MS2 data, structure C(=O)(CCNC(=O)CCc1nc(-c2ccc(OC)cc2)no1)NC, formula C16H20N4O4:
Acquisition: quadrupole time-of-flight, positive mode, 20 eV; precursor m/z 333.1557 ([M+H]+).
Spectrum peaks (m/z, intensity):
86.0604[21]; 126.0558[4]; 154.0507[100]; 167.0817[3]; 185.0929[52]; 203.0810[3]; 231.0770[6]; 302.1137[4]
CCS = 181.9
